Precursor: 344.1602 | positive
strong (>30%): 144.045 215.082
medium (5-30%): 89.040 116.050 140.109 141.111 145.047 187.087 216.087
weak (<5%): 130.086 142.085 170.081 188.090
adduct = [M+H]+
neutral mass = 343.1532
formula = C18H21N3O4
fragments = 215.082 C12H11N2O2+, 187.087 C11H11N2O+, 144.045 C9H6NO+
smiles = CN(CC(=O)N1CCCC(C(=O)O)C1)C(=O)c1cccc(CC#N)c1
instrument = Bruker timsTOF Pro 2
collision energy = stepped 20/40/60 eV
ccs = 174.0
